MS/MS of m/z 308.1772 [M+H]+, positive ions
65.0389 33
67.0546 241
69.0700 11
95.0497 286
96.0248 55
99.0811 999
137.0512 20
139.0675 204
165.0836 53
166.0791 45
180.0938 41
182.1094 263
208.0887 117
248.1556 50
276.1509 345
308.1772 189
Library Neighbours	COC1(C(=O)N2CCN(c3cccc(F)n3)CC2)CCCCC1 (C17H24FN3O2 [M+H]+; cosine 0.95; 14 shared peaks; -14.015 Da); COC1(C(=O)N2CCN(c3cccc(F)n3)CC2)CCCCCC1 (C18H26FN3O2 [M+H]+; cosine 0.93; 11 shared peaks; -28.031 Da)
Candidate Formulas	C16H22FN3O2 (+1.0 ppm), C9H22FN9S (-1.2 ppm), C11H23ClFN7 (+3.8 ppm), C15H27ClFNO2 (-4.9 ppm), C14H21F4N3 (+9.0 ppm); 16 CHNOPSFCl formulas within 10 ppm
Formula	C16H22FN3O2
Precursor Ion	C16H23FN3O2+
Fragments	276.1509 C15H19FN3O+, 182.1094 C9H13FN3+, 99.0811 C6H11O+, 95.0497 C6H7O+, 67.0546 C5H7+
Groups	amide, methoxy, pyridine, piperazine, aryl fluoride
Name	1-(5-fluoropyridin-2-yl)-4-(1-methoxycyclopentanecarbonyl)piperazine
Smiles	COC1(C(=O)N2CCN(c3ccc(F)cn3)CC2)CCCC1
Instrument	Bruker timsTOF Pro 2
Collision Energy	stepped 20/40/60 eV
Ccs	167.5
